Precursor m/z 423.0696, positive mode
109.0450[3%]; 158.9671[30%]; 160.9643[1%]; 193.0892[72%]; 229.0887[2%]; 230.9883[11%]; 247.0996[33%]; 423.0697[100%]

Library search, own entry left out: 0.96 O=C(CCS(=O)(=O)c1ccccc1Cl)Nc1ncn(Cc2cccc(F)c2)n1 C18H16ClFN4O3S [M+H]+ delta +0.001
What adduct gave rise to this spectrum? [M+H]+
exact_mass_neutral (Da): 422.0616
Write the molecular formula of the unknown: C18H16ClFN4O3S
Which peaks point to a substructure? 109.0450 = fluorobenzyl
Structure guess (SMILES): O=C(CCS(=O)(=O)c1ccc(Cl)cc1)Nc1ncn(Cc2cccc(F)c2)n1
Instrument: Bruker timsTOF Pro 2
Energy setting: 20 eV
Collision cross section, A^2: 202.6
